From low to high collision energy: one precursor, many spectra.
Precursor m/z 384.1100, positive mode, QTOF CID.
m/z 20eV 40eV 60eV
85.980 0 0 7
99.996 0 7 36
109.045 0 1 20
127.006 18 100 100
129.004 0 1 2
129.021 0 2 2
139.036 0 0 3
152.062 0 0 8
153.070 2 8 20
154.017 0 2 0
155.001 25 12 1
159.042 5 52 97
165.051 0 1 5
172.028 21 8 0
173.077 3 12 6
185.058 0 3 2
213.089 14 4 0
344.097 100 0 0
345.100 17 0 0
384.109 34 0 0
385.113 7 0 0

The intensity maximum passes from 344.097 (C18H16ClFN3O+) at low energy to 127.006 (C5H4ClN2+) at high energy.
{"adduct": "[M+H]+", "fragments": "344.097 C18H16ClFN3O+, 213.089 C12H12F3+, 172.028 C6H7ClN3O+, 159.042 C8H6F3+, 155.001 C6H4ClN2O+, 127.006 C5H4ClN2+", "formula": "C18H17ClF3N3O", "smiles": "Cc1ncc(Cl)c(C(=O)NC2CCCC2c2ccccc2C(F)(F)F)n1"}
